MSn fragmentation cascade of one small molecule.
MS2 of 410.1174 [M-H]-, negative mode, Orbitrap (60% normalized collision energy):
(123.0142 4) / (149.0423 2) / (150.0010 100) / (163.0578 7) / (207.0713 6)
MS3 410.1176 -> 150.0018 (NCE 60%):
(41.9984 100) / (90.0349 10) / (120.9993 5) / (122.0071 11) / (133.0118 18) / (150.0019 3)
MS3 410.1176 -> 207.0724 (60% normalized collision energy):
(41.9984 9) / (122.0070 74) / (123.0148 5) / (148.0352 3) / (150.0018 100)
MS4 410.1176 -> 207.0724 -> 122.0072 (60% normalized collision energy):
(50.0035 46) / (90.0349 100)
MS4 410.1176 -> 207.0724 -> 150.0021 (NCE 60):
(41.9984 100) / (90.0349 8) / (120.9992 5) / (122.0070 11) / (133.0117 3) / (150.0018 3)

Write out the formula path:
C21H20N3O4S- -(C14H16N2O3)-> C7H4NOS-
C21H20N3O4S- -(C10H7N2O3)-> C11H13NOS- -(C5H9O)-> C6H4NS-
C21H20N3O4S- -(C10H7N2O3)-> C11H13NOS- -(C4H9)-> C7H4NOS-
1. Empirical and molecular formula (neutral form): C21H21N3O4S
2. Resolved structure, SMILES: c1(-c2ccc3c(c2)OCO3)nnc(CSc2ccc(NC(=O)CCCC)cc2)o1
3. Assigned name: N-[4-({[5-(2H-1,3-BENZODIOXOL-5-YL)-1,3,4-OXADIAZOL-2-YL]METHYL}SULFANYL)PHENYL]PENTANAMIDE
